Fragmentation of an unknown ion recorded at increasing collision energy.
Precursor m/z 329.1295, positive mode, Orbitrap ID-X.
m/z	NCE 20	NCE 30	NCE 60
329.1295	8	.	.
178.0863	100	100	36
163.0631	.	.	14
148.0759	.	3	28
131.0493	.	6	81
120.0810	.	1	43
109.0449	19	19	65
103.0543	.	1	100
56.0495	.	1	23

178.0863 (C10H12NO2+) is most intense at low collision energy but is overtaken by 103.0543 (C8H7+) at high collision energy.
Adduct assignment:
[M+H-H2O]+
Identify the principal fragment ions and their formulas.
178.0863 C10H12NO2+, 163.0631 C9H9NO2+, 148.0759 C9H10NO+, 131.0493 C9H7O+, 120.0810 C8H10N+, 109.0449 C7H6F+, 103.0543 C8H7+, 56.0495 C3H6N+
Which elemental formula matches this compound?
C18H19FN2O4
Enter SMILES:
CC(O)(CNC(=O)NCc1ccc(F)cc1)c1ccc2c(c1)OCO2
